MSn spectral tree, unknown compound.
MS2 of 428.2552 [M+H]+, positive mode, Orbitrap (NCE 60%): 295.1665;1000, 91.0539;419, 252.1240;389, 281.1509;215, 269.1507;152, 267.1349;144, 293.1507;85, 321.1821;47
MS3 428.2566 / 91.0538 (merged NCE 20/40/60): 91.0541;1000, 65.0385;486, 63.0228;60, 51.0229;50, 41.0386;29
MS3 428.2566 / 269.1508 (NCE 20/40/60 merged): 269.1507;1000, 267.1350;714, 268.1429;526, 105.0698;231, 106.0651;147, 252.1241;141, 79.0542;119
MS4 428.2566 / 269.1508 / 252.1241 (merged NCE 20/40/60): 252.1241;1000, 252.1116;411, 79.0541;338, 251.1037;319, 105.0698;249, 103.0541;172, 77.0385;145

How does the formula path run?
C25H30N7+, minus C18H23N7 gives C7H7+
C25H30N7+, minus C11H13N gives C14H17N6+, minus H3N gives C14H14N5+
1. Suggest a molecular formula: C25H29N7
2. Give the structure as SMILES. Cc1ccc(Nc2nc(N3CCN(Cc4ccccc4)CC3)nc3c2cnn3C)cc1C
3. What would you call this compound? 6-(4-benzylpiperazin-1-yl)-N-(3,4-dimethylphenyl)-1-methyl-1H-pyrazolo[3,4-d]pyrimidin-4-amine
